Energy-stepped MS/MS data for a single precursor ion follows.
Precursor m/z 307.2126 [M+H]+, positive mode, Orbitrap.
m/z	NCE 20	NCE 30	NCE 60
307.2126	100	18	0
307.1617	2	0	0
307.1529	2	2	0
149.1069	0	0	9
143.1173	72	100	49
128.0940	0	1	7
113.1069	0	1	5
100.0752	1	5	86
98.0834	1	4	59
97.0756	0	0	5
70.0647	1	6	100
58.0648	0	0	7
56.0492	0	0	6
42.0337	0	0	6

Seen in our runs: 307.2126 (C16H27N4O2+) tops the low-energy scan, 70.0647 (C4H8N+) tops the high-energy scan.
Fragments: 143.1173 C7H15N2O+; 100.0752 C5H10NO+; 98.0834 C5H10N2+; 70.0647 C4H8N+
Formula: C16H26N4O2
Smiles: N(C(=O)CN1CCN(CCO)CC1)c1ccc(N(C)C)cc1
Name: N-[4-(dimethylamino)phenyl]-2-[4-(2-hydroxyethyl)-1-piperazinyl]acetamide
